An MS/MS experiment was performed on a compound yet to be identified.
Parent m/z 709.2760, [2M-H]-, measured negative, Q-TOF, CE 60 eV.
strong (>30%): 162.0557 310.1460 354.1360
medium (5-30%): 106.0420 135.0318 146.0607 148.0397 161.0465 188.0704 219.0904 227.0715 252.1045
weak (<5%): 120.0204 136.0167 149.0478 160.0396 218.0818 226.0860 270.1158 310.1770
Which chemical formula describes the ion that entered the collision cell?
C40H41N2O10-
Peak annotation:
354.1360 C20H20NO5-, 310.1460 C19H20NO3-, 162.0557 C9H8NO2-, 146.0607 C9H8NO-, 106.0420 C7H6O-
Fragment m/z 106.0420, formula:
C7H6O-
Neutral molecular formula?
C20H21NO5
Functional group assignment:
carboxylic acid; amide; benzene ring; morpholine
Elucidated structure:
O=C(O)CC1COCCN1C(=O)c1ccc(OCc2ccccc2)cc1
